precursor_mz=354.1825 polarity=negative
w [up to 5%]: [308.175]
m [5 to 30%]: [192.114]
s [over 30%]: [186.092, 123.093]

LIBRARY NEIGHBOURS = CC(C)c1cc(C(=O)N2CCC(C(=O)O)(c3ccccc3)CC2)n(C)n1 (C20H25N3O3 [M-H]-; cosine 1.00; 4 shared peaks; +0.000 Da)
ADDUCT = [M+CH3COO]-
FORMULA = C18H21N3O
FRAGMENTS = 192.114 C10H14N3O-; 186.092 C12H12NO-; 123.093 C7H11N2-
RDBE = 10
SMILES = CN(Cc1cccnc1)C1CCCN(c2ccccc2)C1=O
INSTRUMENT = Bruker timsTOF Pro 2
COLLISION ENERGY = 40 eV
CCS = 209.5
